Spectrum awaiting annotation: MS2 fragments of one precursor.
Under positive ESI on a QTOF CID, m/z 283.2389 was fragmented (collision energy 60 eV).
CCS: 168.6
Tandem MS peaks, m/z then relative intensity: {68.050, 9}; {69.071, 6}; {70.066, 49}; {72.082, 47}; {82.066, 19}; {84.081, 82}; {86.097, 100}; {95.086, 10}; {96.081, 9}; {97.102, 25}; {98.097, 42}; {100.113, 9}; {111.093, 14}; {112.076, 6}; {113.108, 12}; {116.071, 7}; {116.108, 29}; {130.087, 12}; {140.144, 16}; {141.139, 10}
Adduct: [M+H]+
neutral_monoisotopic_mass: 282.2307
Any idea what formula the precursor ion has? C16H31N2O2+
Assigned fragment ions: 98.097 C6H12N+; 86.097 C5H12N+; 84.081 C5H10N+; 72.082 C4H10N+; 70.066 C4H8N+
How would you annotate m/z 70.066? C4H8N+
The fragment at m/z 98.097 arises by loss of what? C10H19NO2
Which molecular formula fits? C16H30N2O2
Note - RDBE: 3
Functional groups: carboxylic acid; tertiary amine
Any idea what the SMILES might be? CCC(C(=O)O)N1CCCN(CC2CCCCC2)CC1
